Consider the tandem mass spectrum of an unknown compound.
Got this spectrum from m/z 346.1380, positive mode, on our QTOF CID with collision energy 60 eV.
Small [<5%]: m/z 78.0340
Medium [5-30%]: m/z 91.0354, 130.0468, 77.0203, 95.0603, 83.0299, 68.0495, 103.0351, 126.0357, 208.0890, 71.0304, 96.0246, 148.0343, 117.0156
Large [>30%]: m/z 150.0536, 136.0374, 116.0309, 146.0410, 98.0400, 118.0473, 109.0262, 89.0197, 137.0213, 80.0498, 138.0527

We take [M+H]+, so the intact neutral weighs 346.1380 - 1.0073 = 345.1307 Da.
67 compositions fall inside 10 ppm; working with C15H18F3N3O3 (+2.0 ppm; RDBE 7).
What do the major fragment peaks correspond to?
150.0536 C6H7F3N+, loss of C9H12N2O3
146.0410 C6H6F2NO+, loss of C9H13FN2O2
136.0374 C5H5F3N+, loss of C10H14N2O3
118.0473 C5H6F2N+, loss of C10H13FN2O3
116.0309 C5H4F2N+, loss of C10H15FN2O3
Observed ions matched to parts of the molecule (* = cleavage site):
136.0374 *N1CCC(*)(C(F)(F)F)C1
Conclusion: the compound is C=CCOCC(=O)N1CCC(c2nc(C3CC3)no2)(C(F)(F)F)C1, formula C15H18F3N3O3.
